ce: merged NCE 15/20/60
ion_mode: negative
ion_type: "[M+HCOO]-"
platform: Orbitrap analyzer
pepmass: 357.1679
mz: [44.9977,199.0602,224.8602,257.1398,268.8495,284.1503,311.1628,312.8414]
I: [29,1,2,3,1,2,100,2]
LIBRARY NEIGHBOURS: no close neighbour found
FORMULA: C16H20N6O
SMILES: N(C(=O)C1CC1)c1cnn(-c2ncncc2N2CCCCC2)c1
NAME: N-{1-[5-(PIPERIDIN-1-YL)PYRIMIDIN-4-YL]-1H-PYRAZOL-4-YL}CYCLOPROPANECARBOXAMIDE
